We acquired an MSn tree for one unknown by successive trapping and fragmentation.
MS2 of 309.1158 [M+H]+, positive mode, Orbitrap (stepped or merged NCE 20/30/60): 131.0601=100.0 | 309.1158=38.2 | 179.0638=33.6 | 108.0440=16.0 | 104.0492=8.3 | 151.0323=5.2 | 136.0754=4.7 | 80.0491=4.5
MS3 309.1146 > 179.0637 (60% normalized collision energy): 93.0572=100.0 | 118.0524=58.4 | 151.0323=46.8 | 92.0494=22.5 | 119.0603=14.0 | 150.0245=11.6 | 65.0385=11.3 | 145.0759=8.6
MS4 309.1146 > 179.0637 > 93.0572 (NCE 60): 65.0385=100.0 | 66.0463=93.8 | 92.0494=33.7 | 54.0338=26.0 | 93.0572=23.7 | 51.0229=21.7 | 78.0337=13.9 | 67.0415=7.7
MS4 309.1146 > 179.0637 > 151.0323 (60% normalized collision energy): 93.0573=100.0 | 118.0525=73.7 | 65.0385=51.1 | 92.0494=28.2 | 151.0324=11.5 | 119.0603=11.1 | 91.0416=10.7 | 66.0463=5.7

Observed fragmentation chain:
C17H17N4S+ -(C8H6N2)-> C9H11N2S+ -(C2H4)-> C7H7N2S+
{"formula": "C17H16N4S", "smiles": "CCn1c(SCc2nc3ccccc3[nH]2)nc2ccccc21"}
